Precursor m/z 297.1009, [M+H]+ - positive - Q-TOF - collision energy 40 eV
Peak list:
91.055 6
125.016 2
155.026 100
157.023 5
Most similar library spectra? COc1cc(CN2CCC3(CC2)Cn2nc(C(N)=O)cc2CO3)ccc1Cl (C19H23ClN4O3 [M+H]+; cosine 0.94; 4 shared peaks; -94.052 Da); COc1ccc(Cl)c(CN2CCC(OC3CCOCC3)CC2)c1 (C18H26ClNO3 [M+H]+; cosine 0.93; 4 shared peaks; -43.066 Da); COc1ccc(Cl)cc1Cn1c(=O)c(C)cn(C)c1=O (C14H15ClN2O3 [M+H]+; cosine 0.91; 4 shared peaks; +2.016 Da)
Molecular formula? C14H17ClN2O3
What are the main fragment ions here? 155.026 C8H8ClO+; 91.055 C7H7+
Substructures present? methoxy, tertiary amine, carbamate, benzene ring, aryl chloride
Translate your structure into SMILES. COc1ccc(CN2CC3(C2)CN(C)C(=O)O3)c(Cl)c1
